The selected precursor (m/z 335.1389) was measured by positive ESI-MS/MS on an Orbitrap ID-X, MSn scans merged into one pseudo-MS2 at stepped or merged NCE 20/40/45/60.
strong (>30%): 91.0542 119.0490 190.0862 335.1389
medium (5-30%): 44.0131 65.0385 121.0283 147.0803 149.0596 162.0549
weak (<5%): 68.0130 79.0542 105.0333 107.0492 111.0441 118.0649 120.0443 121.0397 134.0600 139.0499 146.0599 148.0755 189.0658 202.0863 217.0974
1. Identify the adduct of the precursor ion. [M+H]+
2. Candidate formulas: C20H18N2O3 (-0.4 ppm), C11H20FN6O3P (-0.7 ppm), C14H23ClF4O2 (-1.9 ppm), C10H24FN2O7P (+3.3 ppm); 31 CHNOPSFCl formulas within 5 ppm
3. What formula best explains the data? C20H18N2O3
4. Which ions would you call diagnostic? 105.0333 = benzoyl
5. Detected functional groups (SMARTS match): ketone, benzene ring, pyrimidine
6. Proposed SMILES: CCOc1ccc(-c2cc(=O)n(CC(=O)c3ccccc3)cn2)cc1
